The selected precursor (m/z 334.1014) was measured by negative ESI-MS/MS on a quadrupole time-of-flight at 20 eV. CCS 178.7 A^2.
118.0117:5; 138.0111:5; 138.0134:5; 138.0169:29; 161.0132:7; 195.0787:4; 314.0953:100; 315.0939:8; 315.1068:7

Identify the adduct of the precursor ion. [M-H]-
Molecule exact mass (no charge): 335.1081
Candidate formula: C16H15F2N3O3
What's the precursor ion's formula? C16H14F2N3O3-
Product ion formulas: 314.0953 C16H13FN3O3-, 195.0787 C9H11N2O3-, 138.0169 C7H2F2N-
Best-matching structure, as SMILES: N#Cc1cc(F)c(C(=O)N2CC3COCCC3(C(N)=O)C2)c(F)c1
Compound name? (3aR,7aR)-2-(4-cyano-2,6-difluorobenzoyl)-octahydropyrano[3,4-c]pyrrole-7a-carboxamide
